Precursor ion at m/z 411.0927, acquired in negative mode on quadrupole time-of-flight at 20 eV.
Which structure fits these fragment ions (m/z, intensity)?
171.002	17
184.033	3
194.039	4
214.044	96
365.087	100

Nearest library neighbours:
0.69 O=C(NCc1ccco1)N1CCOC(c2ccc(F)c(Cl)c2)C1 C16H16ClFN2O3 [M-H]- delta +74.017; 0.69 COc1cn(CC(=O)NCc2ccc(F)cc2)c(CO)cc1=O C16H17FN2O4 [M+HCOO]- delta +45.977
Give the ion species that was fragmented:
[M+HCOO]-
Best-fit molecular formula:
C18H17ClF2N2O2
What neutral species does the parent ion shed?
CH2O2 (formic acid from the adduct) to 365.087
What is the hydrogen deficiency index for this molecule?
10
What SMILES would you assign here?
N(Cc1ccccc1F)C(=O)N1CCOC(c2ccc(F)c(Cl)c2)C1
